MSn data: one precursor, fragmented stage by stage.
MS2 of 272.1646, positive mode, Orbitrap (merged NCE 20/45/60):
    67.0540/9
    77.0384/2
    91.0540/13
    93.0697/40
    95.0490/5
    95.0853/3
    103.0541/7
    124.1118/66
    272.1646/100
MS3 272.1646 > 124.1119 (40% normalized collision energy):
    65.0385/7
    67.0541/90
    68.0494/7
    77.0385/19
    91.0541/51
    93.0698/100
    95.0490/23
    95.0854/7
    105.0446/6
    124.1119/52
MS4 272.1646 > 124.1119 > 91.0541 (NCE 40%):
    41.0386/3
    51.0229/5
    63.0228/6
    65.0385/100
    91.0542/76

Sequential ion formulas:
C17H22NO2+ -(C9H8O2)-> C8H14N+ -(CH7N)-> C7H7+
{"adduct": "[M+H]+", "formula": "C17H21NO2", "np_class": "Alkaloids; Ornithine alkaloids; Tropane alkaloids", "smiles": "C=C(C(=O)OC1CC2CCC(C1)N2C)c1ccccc1", "name": "Atropamine (Apoatropin)"}
